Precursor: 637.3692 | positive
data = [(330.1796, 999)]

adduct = [2M+Na]+
formula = C16H25N3O3
instrument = Bruker timsTOF Pro 2
collision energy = 60 eV
ccs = 243.5
